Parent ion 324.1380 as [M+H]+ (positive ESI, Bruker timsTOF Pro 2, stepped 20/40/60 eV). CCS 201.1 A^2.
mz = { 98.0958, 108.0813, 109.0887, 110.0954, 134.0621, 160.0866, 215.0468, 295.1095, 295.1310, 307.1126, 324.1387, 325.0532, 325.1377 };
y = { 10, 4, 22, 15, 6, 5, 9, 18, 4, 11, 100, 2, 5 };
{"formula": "C15H21N3O3S", "smiles": "CNC(=O)c1ccc(S(=O)(=O)NC2CC23CCNCC3)cc1", "name": "4-({6-azaspiro[2.5]octan-1-yl}sulfamoyl)-N-methylbenzamide"}
